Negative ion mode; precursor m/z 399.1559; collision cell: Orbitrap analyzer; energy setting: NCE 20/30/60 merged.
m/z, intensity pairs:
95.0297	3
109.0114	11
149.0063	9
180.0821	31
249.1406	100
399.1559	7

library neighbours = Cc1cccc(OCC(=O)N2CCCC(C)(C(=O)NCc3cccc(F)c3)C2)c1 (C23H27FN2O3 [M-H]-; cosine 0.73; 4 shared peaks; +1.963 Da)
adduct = [M-H]-
neutral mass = 400.1621
candidate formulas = C24H29ClOS (+1.0 ppm), C27H22F2O (-1.7 ppm), C20H19F3N6 (+2.1 ppm), C22H25FN2O2S (+2.7 ppm), C12H23F3N8O2S (+3.7 ppm); 62 CHNOPSFCl formulas within 5 ppm
formula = C22H25FN2O2S
smiles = c1ccccc1SCC(=O)N1CCCC(C)(C(=O)NCc2cccc(F)c2)C1
name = N-[(3-FLUOROPHENYL)METHYL]-3-METHYL-1-[2-(PHENYLSULFANYL)ACETYL]PIPERIDINE-3-CARBOXAMIDE
